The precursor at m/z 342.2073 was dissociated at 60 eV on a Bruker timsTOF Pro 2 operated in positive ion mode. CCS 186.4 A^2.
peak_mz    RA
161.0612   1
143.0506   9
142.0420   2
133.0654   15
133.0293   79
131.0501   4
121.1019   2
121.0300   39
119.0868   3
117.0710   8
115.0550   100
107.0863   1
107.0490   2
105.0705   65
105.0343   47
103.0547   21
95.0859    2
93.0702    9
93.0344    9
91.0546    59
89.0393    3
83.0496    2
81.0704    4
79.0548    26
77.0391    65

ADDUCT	[M+H]+
FORMULA	C21H27NO3
SMILES	O=C(c1ccccc1OC1CC1)N1CC2(CCC2)C1C1CCOCC1
